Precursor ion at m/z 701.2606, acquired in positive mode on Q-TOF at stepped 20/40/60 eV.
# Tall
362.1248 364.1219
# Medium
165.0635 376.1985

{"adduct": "[2M+Na]+", "neutral_mass": "339.1350", "formula": "C16H22ClN3O3", "fragments": "165.0635 C6H10N2NaO2+", "rdbe": "7", "smiles": "CC(NC(=O)N1CCC(Oc2ccccc2Cl)C1)C(=O)N(C)C", "name": "(2S)-2-{[3-(2-chlorophenoxy)pyrrolidine-1-carbonyl]amino}-N,N-dimethylpropanamide"}
